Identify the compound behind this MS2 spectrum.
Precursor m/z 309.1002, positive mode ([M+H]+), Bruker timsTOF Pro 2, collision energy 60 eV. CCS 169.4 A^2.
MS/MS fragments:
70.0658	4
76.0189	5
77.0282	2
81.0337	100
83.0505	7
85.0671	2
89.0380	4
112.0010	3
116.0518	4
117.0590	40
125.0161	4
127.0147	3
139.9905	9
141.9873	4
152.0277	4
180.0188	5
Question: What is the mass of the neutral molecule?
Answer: 308.0928
Question: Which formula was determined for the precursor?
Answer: C15H18ClN2O3+
Question: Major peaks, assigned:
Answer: 139.9905 C6H3ClNO+, 117.0590 C8H7N+, 81.0337 C5H5O+
Question: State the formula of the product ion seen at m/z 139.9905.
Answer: C6H3ClNO+
Question: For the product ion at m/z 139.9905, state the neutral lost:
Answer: C9H15NO2
Question: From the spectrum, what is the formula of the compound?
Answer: C15H17ClN2O3
Question: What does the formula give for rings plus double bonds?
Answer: 8
Question: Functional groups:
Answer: amide, furan, aryl chloride
Question: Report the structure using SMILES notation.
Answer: C1COC(CN(Cc2ccco2)C(=O)c2cc(Cl)c[nH]2)C1
